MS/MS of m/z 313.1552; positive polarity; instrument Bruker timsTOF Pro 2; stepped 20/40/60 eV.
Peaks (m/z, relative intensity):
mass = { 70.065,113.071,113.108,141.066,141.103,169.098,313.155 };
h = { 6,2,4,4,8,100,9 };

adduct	[M+H]+
formula	C18H20N2O3
groups	lactam; benzene ring; piperazine
smiles	CCN1CCN(CCOc2ccc3ccccc3c2)C(=O)C1=O
